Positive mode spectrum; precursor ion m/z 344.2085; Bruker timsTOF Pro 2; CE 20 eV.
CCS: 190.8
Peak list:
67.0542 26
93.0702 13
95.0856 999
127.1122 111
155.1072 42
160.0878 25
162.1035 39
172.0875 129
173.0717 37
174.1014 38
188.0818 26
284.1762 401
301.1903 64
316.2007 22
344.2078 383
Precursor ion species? [M+H]+. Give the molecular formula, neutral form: C18H25N5O2. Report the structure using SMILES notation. COCCC1(C(=O)Nc2ccc(C)c(-n3nnnc3C)c2)CCCC1. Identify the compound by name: 1-(2-methoxyethyl)-N-[4-methyl-3-(5-methyl-1H-1,2,3,4-tetrazol-1-yl)phenyl]cyclopentane-1-carboxamide.
